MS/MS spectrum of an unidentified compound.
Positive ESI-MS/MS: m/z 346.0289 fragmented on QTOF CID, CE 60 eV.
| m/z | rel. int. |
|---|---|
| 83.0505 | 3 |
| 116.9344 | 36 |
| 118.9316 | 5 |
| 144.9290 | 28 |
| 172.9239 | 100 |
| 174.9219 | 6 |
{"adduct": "[M+H]+", "neutral_mass": "345.0212", "precursor_ion": "C13H17BrNO5+", "fragments": "172.9239 C5H2BrO2+; 144.9290 C4H2BrO+; 116.9344 C3H2Br+", "formula": "C13H16BrNO5", "rdbe": "6", "groups": "carboxylic acid, amide, furan, aryl bromide", "smiles": "O=C(O)CCN(C(=O)c1coc(Br)c1)C1CCOCC1"}
